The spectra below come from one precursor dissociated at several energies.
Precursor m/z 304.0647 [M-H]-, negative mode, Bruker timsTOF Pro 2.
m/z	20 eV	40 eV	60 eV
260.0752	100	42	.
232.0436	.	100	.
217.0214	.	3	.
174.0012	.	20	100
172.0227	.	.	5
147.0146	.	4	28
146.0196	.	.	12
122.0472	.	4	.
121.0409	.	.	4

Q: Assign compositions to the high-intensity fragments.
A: 260.0752 C14H14NO2S-, 232.0436 C12H10NO2S-
Q: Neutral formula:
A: C15H15NO4S
Q: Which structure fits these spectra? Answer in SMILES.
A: COC1(C(=O)Nc2ccc3sc(C(=O)O)cc3c2)CCC1
